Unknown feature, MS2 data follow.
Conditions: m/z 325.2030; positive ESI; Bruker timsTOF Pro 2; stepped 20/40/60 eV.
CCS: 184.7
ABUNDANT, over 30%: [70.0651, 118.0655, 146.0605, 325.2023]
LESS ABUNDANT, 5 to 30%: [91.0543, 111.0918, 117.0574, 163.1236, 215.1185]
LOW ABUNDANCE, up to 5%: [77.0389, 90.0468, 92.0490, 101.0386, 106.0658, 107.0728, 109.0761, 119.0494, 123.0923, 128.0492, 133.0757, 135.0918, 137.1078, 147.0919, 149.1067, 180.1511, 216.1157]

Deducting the [M+H]+ adduct from the precursor gives 325.2030 - 1.0073 = 324.1957 Da.
24 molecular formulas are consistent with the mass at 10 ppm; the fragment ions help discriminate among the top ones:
C16H25FN4O2 -1.3 ppm, 94%
C19H24N4O +2.2 ppm, 100%
C17H29N2O2P -2.9 ppm, 94%
C12H21FN10 +7.0 ppm, 71%
C16H28N4OS -8.2 ppm, 94%
The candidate C19H24N4O wins on explained fragment intensity; error +2.2 ppm, RDBE 10.
Interpreting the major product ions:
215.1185 C13H15N2O+, loss of C6H10N2
163.1236 C10H15N2+, loss of C9H10N2O
146.0605 C9H8NO+, loss of C10H17N3
118.0655 C8H8N+, loss of C11H17N3O
117.0574 C8H7N+, loss of C11H18N3O
91.0543 C7H7+, loss of C12H18N4O
70.0651 C4H8N+, loss of C15H17N3O; pyrrolinium (proline/pyrrolidine immonium)
Structural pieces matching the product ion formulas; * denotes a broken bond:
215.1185 *C1CCCN1C(=O)C1CC1c1cccnc1
163.1236 *CCCC(*)c1c(C)nn(C)c1C
146.0605 *C(=O)C1CC1c1cccnc1
118.0655 *C1CC1c1cccnc1
Taken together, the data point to Cc1nn(C)c(C)c1C1CCCN1C(=O)C1CC1c1cccnc1 (C19H24N4O).
